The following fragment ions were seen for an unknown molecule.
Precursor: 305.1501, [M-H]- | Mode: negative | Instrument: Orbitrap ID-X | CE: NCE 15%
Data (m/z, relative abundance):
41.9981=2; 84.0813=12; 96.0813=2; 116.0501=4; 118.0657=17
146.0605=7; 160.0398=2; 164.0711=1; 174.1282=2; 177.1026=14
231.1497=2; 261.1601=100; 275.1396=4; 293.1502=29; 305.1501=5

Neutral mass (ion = [M-H]-): 305.1501 + 1.0073 = 306.1574 Da.
Neutral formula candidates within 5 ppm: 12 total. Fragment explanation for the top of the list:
C10H23N6O3P +1.5 ppm, 27%
C16H22N2O4 -1.9 ppm, 100%
C9H22N8O2S -4.1 ppm, 84%
The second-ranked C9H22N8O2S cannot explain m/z 231.1497, whereas C16H22N2O4 assigns it as C14H19N2O-.
Looks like C16H22N2O4 is the answer: fragments fit, -1.9 ppm, RDBE 7.
Annotated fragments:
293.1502 C15H21N2O4-, loss of C
261.1601 C15H21N2O2-, loss of carbon dioxide (CO2)
177.1026 C10H13N2O-, loss of C6H8O3
146.0605 C9H8NO-, loss of C7H13NO3
118.0657 C8H8N-, loss of C8H13NO4
116.0501 C8H6N-, loss of C8H15NO4
84.0813 C5H10N-, loss of C11H11NO4
Taken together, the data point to O=C(NC(C(=O)O)c1cccc(C)c1)N(C)C1CCOCC1 (C16H22N2O4).
